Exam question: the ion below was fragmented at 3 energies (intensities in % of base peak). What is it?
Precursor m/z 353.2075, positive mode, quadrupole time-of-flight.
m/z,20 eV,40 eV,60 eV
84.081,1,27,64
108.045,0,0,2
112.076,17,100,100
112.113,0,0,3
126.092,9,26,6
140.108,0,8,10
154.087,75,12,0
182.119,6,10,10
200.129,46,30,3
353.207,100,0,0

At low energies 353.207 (C18H29N2O5+) dominates the spectrum; 112.076 (C6H10NO+) does so at high energies.
1. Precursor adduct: [M+H]+
2. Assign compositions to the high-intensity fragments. 200.129 C10H18NO3+, 154.087 C8H12NO2+, 126.092 C7H12NO+, 112.076 C6H10NO+, 84.081 C5H10N+
3. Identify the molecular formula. C18H28N2O5
4. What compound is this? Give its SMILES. COC(=O)C1CC2C(CCC(C)N2C(=O)C2CCCN(C(C)=O)C2)O1
5. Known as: methyl 4-(1-acetylpiperidine-3-carbonyl)-5-methyl-octahydrofuro[3,2-b]pyridine-2-carboxylate
